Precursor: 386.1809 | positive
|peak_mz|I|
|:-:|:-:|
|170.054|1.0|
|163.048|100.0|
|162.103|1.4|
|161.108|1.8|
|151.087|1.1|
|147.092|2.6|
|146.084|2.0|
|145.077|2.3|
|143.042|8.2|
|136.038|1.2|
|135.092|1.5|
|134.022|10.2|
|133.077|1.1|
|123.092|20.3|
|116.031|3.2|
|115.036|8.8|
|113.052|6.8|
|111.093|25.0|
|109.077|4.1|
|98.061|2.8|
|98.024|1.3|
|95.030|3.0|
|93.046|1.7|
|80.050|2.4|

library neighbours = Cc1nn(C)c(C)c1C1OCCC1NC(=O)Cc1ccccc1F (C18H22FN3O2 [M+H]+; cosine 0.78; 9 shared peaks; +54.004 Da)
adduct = [M+H]+
neutral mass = 385.1726
formula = C17H22F3N5O2
fragments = 163.048 C6H6F3N2+; 134.022 C5H3F3N+; 111.093 C6H11N2+
groups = amide; pyrazole; trifluoromethyl
smiles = Cc1nn(C)c(C)c1C1OCCC1NC(=O)Cn1nc(C(F)(F)F)cc1C
instrument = Bruker timsTOF Pro 2
collision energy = 60 eV
ccs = 176.6
